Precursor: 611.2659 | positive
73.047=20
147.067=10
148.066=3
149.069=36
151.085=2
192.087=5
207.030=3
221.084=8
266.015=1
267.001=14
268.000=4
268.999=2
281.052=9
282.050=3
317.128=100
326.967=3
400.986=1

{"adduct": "[2M+Na]+", "neutral_mass": "294.1380", "formula": "C15H19FN2O3", "precursor_ion": "C30H38F2N4NaO6+", "fragments": "317.128 C15H19FN2NaO3+, 149.069 C6H10N2NaO+", "smiles": "Cc1ccc(F)cc1OCC(=O)N1CCCC(C(N)=O)C1", "instrument": "Bruker timsTOF Pro 2", "collision_energy": "60 eV", "ccs": "231.3"}
